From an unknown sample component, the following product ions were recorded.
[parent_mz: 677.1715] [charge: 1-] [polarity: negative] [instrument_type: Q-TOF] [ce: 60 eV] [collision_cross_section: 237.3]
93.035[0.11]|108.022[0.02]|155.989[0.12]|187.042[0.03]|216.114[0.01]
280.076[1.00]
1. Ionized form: [2M-H]-
2. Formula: C14H17N3O5S
3. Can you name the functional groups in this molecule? carboxylic acid, sulfonamide, benzene ring, pyrazole
4. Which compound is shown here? 2-(4-{[1-(propan-2-yl)-1H-pyrazol-3-yl]sulfamoyl}phenoxy)acetic acid
5. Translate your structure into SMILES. CC(C)n1ccc(NS(=O)(=O)c2ccc(OCC(=O)O)cc2)n1
